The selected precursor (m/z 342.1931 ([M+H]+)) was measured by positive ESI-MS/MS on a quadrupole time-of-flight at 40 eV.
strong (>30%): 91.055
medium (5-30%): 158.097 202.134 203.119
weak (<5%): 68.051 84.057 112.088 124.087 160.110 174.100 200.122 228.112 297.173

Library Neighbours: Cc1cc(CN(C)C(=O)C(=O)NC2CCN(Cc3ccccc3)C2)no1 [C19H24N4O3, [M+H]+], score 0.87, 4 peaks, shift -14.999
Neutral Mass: 341.1852
Candidate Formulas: C10H25ClFN9O (+1.1 ppm), C18H23N5O2 (+1.9 ppm), C17H28ClN3O2 (-3.5 ppm), C15H29F2NO3S (+6.5 ppm); 33 CHNOPSFCl formulas within 10 ppm
Formula: C18H23N5O2
Smiles: CCn1nccc1NC(=O)C1CCC(C(N)=O)N1Cc1ccccc1
